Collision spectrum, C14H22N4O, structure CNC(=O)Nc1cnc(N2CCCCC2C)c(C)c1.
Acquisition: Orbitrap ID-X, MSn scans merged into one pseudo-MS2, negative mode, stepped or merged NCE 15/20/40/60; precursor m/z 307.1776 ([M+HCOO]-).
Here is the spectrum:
44.998,53 121.065,15 132.057,5 146.073,3 147.080,36 161.096,2 204.151,100 261.172,29
